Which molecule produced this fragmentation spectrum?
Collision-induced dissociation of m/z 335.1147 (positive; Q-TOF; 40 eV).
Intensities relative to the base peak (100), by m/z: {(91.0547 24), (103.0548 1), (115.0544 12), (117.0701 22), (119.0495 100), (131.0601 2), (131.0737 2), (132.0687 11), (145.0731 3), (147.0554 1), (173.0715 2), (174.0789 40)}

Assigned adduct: [M+H]+. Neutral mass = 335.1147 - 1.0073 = 334.1074 Da.
The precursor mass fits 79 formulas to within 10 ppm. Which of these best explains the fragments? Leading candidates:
C15H15FN4O4 -0.9 ppm, 100%
C9H16FN8O3P +2.2 ppm, 100%
C16H19N2O4P -2.5 ppm, 100%
C18H14N4O3 +2.5 ppm, 100%
C17H19ClN2O3 -3.0 ppm, 100%
Result: C18H14N4O3 (+2.5 ppm, RDBE 14). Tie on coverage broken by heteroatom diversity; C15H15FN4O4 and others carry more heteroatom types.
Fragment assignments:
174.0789 C10H10N2O+, loss of C8H5N2O2
132.0687 C8H8N2+, loss of C10H7N2O3
91.0547 C7H7+, loss of C11H8N4O3
Substructures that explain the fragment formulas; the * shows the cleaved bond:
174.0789 *Cc1nnc(-c2cccc(C)c2)o1
91.0547 *c1cccc(C)c1
The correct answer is 2-(3-methylphenyl)-5-{[3-(1,3,4-oxadiazol-2-yl)phenoxy]methyl}-1,3,4-oxadiazole, C18H14N4O3, SMILES Cc1cccc(-c2nnc(COc3cccc(-c4nnco4)c3)o2)c1.
